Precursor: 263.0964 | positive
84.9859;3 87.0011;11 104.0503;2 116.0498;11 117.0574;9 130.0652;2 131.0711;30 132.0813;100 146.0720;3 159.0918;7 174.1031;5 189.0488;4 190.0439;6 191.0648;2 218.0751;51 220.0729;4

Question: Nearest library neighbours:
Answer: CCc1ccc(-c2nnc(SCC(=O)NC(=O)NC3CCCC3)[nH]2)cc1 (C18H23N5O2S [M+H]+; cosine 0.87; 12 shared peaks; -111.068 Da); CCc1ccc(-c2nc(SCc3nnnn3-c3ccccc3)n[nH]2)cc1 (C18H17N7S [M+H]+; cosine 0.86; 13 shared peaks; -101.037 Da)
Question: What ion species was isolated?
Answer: [M+H]+
Question: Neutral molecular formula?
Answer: C12H14N4OS
Question: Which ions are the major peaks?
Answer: 218.0751 C11H12N3S+, 190.0439 C9H8N3S+, 174.1031 C10H12N3+
Question: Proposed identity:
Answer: 2-{[5-(4-ethylphenyl)-4H-1,2,4-triazol-3-yl]sulfanyl}acetamide
Question: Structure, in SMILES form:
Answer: CCc1ccc(-c2nnc(SCC(N)=O)[nH]2)cc1
Question: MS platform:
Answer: Bruker timsTOF Pro 2
Question: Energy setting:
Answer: 40 eV
Question: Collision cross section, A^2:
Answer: 161.1
